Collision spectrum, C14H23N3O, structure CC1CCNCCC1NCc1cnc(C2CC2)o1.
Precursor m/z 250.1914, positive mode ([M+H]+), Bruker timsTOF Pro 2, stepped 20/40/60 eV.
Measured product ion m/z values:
strong, over 30%: 94.0657 [C6H8N+], 112.1127 [C7H14N+], 122.0606 [C7H8NO+]
medium, 5 to 30%: 68.0506 [C4H6N+], 250.1927 [C14H24N3O+]
weak, up to 5%: 83.0864 [C6H11+], 233.1658 [C14H21N2O+]
CCS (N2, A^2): 162.7
